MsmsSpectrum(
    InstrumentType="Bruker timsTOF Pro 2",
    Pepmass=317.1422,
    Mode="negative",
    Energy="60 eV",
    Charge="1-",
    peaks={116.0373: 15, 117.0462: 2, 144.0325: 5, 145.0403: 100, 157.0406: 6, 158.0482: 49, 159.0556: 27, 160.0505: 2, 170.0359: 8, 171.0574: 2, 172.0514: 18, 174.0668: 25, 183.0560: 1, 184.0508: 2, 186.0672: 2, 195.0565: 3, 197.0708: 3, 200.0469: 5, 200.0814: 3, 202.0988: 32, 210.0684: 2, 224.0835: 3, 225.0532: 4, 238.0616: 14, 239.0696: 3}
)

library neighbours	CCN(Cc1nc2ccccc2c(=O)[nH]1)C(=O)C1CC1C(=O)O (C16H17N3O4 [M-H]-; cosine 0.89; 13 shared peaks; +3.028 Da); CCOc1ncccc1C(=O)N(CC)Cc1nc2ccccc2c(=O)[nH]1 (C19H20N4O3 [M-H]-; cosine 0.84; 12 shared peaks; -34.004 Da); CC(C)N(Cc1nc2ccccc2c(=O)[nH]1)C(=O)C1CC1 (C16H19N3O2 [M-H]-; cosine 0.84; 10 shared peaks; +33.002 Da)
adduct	[M-H]-
neutral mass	318.1492
candidate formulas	C16H19FN4O2 (+0.9 ppm), C12H24F2O7 (+1.5 ppm), C11H22F4N4S (-2.1 ppm), C11H20ClFN8 (+3.5 ppm), C12H15FN10 (+9.3 ppm); 39 CHNOPSFCl formulas within 10 ppm
formula	C16H19FN4O2
fragments	202.0988 C11H12N3O-; 174.0668 C9H8N3O-; 159.0556 C9H7N2O-; 158.0482 C9H6N2O-; 145.0403 C8H5N2O-
smiles	CCN(Cc1nc2ccccc2c(=O)[nH]1)C(=O)C1(F)CCNC1
